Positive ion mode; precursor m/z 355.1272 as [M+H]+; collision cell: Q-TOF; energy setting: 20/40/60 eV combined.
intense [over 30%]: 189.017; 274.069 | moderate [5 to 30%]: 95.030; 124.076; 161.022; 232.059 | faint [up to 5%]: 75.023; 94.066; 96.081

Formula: C17H17F3N2O3
Smiles: Cn1cccc1C1COCCN1C(=O)c1cccc(OC(F)(F)F)c1
